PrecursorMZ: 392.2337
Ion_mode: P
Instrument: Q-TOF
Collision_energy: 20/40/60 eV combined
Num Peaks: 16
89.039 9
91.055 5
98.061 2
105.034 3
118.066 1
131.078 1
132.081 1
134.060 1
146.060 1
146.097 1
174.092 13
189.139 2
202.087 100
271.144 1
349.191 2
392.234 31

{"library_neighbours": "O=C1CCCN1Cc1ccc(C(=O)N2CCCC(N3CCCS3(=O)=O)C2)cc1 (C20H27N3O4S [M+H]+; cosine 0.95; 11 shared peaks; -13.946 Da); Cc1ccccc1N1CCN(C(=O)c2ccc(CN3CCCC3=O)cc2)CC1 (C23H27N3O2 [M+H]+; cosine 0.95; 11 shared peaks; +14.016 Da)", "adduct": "[M+H]+", "formula": "C24H29N3O2", "fragments": "202.087 C12H12NO2+; 174.092 C11H12NO+; 91.055 C7H7+; 89.039 C7H5+", "diagnostic_ions": "105.034 = benzoyl, 91.055 = benzyl/tropylium", "groups": "amide; lactam; aniline nitrogen; benzene ring; piperazine", "smiles": "Cc1ccc(C)c(N2CCN(C(=O)c3ccc(CN4CCCC4=O)cc3)CC2)c1", "name": "1-({4-[4-(2,5-dimethylphenyl)piperazine-1-carbonyl]phenyl}methyl)pyrrolidin-2-one"}
